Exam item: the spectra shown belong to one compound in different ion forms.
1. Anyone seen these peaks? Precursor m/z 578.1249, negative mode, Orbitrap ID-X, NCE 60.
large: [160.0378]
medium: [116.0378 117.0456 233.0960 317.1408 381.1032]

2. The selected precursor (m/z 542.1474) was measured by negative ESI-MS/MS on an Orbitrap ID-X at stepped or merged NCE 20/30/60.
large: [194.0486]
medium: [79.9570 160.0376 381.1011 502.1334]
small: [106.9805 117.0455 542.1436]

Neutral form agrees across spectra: 543.1555 from 578.1249 as [M+Cl]-; 543.1547 from 542.1474 as [M-H]-.
Elemental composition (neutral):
C26H24F3N5O3S
Fragmentation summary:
from the [M-H]- precursor, 502.1334 C26H21FN5O3S-, 160.0376 C7H5F3N-, 79.9570 O3S-
Name:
PTUPB
Structural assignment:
NS(=O)(=O)c1ccc(-n2nc(CCCNC(=O)Nc3ccc(C(F)(F)F)cc3)cc2-c2ccccc2)cc1
